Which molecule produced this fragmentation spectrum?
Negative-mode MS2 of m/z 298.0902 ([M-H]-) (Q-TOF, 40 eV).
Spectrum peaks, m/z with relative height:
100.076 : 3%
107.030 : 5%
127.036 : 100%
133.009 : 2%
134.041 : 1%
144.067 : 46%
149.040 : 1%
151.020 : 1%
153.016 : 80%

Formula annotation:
C14H15F2NO4
What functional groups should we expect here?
carboxylic acid, amide, benzene ring, morpholine, aryl fluoride
What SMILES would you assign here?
O=C(O)CC1CN(C(=O)Cc2cccc(F)c2F)CCO1
